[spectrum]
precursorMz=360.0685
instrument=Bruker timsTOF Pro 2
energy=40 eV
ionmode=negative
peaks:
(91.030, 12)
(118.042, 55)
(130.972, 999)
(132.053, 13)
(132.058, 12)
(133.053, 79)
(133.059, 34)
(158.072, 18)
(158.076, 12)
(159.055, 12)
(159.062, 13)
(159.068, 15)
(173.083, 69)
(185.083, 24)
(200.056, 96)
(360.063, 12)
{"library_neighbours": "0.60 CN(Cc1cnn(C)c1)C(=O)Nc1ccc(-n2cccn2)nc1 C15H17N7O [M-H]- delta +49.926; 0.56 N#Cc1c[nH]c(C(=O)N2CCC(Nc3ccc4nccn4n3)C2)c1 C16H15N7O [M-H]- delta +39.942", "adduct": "[M-H]-", "neutral_mass": "361.0764", "candidate_formulas": "C12H14F2N5O4P (+1.7 ppm), C16H16ClN5OS (-1.8 ppm), C11H16N5O7P (-8.2 ppm), C12H19F3NO4PS (+9.2 ppm); 116 CHNOPSFCl formulas within 10 ppm", "formula": "C16H16ClN5OS", "precursor_ion": "C16H15ClN5OS-", "fragments": "200.056 C9H6N5O-; 173.083 C9H9N4-; 130.972 C5H4ClS-", "name": "1-(3-chloro-4-methylthiophene-2-carbonyl)-N-{imidazo[1,2-b]pyridazin-6-yl}pyrrolidin-3-amine", "smiles": "Cc1csc(C(=O)N2CCC(Nc3ccc4nccn4n3)C2)c1Cl"}
